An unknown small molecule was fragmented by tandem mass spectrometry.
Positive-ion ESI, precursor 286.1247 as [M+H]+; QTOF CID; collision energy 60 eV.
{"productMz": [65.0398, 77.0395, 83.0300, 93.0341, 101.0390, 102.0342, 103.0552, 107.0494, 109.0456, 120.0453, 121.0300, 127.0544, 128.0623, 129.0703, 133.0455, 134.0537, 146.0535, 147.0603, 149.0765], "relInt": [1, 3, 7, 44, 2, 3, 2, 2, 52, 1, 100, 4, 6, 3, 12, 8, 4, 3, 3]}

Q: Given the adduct [M+H]+, what is the neutral mass? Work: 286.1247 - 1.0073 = 285.1174 Da.
There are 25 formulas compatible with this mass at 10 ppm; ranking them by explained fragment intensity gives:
C17H16FNO2 +3.2 ppm, 100%
C14H17F2NO3 -0.8 ppm, 98%
C14H20FNO2S -8.6 ppm, 98%
C10H16FN7S +0.8 ppm, 83%
C12H19N3O3S +9.5 ppm, 68%
The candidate C17H16FNO2 wins on explained fragment intensity; error +3.2 ppm, RDBE 10.
How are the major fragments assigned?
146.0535 C10H7F+, loss of C7H10NO2
134.0537 C9H7F+, loss of C8H10NO2
133.0455 C9H6F+, loss of C8H11NO2
129.0703 C10H9+, loss of C7H8FNO2
128.0623 C10H8+, loss of C7H9FNO2
127.0544 C10H7+, loss of C7H10FNO2
121.0300 C7H5O2+, loss of C10H12FN
109.0456 C7H6F+, loss of C10H11NO2; fluorobenzyl
We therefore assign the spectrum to O=C(c1ccccc1O)N1CCC(c2cccc(F)c2)C1, a compound of formula C17H16FNO2.
